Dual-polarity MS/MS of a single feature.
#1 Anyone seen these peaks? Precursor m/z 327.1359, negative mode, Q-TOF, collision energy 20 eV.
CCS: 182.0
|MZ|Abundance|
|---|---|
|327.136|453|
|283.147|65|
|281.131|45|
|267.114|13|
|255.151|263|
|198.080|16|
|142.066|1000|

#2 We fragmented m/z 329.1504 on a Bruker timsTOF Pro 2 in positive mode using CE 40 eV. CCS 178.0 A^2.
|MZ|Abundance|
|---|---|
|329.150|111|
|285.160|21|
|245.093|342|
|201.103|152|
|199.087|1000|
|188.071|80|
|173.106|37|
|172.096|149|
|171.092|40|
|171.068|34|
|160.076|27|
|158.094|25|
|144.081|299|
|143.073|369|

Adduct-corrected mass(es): 328.1432 from 327.1359 as [M-H]-, 328.1431 from 329.1504 as [M+H]+.
Write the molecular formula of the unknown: C18H20N2O4. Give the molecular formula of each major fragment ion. from the [M+H]+ precursor, 245.093 C13H13N2O3+, 201.103 C12H13N2O+, 199.087 C12H11N2O+, 144.081 C10H10N+, 143.073 C10H9N+. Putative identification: 2-[1-(2-methylquinolin-4-yl)-N-(oxan-4-yl)formamido]acetic acid. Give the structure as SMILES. Cc1cc(C(=O)N(CC(=O)O)C2CCOCC2)c2ccccc2n1.
